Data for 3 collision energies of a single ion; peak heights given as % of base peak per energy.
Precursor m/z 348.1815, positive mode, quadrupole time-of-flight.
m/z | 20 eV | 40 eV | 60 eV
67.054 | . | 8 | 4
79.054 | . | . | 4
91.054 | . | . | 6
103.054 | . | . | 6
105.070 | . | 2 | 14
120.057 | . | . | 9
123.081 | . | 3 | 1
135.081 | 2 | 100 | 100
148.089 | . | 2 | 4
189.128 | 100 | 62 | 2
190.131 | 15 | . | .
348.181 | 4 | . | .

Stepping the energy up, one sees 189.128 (C13H17O+) lose its lead to 135.081 (C9H11O+).
1. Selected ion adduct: [M+H]+
2. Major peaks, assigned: 189.128 C13H17O+; 135.081 C9H11O+; 105.070 C8H9+
3. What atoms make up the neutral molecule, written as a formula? C19H25NO5
4. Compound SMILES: COc1cc(C2(C(=O)N3CCOC(C(=O)O)C3)CCCC2)ccc1C
